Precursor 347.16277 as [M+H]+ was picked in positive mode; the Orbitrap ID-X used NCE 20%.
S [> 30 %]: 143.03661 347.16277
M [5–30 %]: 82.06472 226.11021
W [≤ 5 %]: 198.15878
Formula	C18H23ClN4O
Smiles	Cc1c(Cl)c(CN2CCC(NC(=O)c3ccccc3)CC2)nn1C
